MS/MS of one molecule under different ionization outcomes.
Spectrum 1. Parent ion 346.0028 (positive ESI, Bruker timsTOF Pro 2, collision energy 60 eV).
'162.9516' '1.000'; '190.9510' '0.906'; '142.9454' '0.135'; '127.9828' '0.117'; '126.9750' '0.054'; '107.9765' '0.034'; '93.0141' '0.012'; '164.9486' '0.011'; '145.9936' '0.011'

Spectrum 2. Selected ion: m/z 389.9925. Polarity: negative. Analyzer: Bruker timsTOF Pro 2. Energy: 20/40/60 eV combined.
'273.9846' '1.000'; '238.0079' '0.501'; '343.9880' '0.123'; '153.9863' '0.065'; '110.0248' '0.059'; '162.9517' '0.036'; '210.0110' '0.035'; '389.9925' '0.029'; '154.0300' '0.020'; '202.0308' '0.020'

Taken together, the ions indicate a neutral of 344.9955 from 346.0028 as [M+H]+, 344.9943 from 389.9925 as [M+HCOO]-.
FORMULA: C12H9Cl2F4NO2
FRAGMENTS: from the [M+HCOO]- precursor, 343.9880 C12H8Cl2F4NO2-; 273.9846 C11H7Cl2FNO2-; 238.0079 C11H6ClFNO2-; 153.9863 C7H2ClFN-; 110.0248 C5H4NO2-
SMILES: O=C(c1cc(F)c(Cl)cc1Cl)N1CCC(O)(C(F)(F)F)C1
